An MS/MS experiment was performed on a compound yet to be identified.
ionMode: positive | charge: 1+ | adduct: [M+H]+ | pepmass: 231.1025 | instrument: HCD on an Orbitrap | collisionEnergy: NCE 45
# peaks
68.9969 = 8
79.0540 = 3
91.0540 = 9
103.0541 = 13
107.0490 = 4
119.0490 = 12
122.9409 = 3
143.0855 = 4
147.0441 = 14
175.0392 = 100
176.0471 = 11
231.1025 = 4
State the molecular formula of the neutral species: C14H14O3. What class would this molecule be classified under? Phenylpropanoids and polyketides > Coumarins and derivatives > Hydroxycoumarins. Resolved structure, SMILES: CC(C)=CCc1cc2ccc(=O)oc2cc1O. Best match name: Demethylsuberosin.
